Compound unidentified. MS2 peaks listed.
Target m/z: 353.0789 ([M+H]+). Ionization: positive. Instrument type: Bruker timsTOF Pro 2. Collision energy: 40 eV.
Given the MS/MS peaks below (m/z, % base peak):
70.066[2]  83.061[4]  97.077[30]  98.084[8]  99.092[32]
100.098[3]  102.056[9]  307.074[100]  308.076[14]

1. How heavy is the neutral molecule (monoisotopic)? 352.0705
2. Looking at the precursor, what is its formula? C13H16F3N2O4S+
3. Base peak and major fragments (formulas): 307.074 C12H14F3N2O2S+, 99.092 C5H11N2+, 97.077 C5H9N2+
4. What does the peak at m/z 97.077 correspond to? C5H9N2+
5. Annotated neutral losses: CH2O2 (formic acid (or H2O + CO)) to 307.074
6. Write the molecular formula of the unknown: C13H15F3N2O4S
7. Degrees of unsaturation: 6
8. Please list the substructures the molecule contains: carboxylic acid; tertiary amine; sulfonamide; benzene ring; piperazine; trifluoromethyl
9. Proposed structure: C1CN(S(=O)(=O)c2cccc(C(F)(F)F)c2)CCN1CC(=O)O
